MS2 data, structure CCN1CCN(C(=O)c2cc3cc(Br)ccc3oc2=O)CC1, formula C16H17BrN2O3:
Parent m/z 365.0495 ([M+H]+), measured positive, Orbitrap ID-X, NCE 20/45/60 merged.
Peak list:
moz:113.1074, I:8.2, id:C6H13N2+ | moz:166.9493, I:26.8 | moz:222.9394, I:15.7, id:C9H4BrO2+ | moz:249.9503, I:39.1, id:C10H5BrNO2+ | moz:268.9449, I:100.0 | moz:293.9767, I:23.7, id:C12H9BrNO3+ | moz:322.0078, I:26.1, id:C14H13BrNO3+ | moz:365.0496, I:78.0, id:C16H18BrN2O3+
